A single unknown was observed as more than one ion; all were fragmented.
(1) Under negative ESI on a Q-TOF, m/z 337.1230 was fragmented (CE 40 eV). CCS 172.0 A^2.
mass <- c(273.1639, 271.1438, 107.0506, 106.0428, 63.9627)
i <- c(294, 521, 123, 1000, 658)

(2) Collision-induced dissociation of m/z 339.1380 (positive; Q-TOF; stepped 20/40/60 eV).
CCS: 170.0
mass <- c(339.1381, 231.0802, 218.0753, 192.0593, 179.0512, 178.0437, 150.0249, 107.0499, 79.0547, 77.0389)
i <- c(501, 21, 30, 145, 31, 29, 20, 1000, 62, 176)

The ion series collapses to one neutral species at 338.1303 from 337.1230 as [M-H]-; 338.1307 from 339.1380 as [M+H]+.
Question: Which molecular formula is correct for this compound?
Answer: C16H22N2O4S
Question: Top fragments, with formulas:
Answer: from the [M-H]- precursor, 273.1639 C16H21N2O2-; 271.1438 C16H19N2O2-; 107.0506 C7H7O-; 106.0428 C7H6O-; 63.9627 O2S-
Question: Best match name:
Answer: 3-{4-[(3-hydroxyphenyl)methyl]piperazine-1-carbonyl}-1lambda6-thiolane-1,1-dione
Question: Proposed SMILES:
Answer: N1(Cc2cccc(O)c2)CCN(C(=O)C2CCS(=O)(=O)C2)CC1
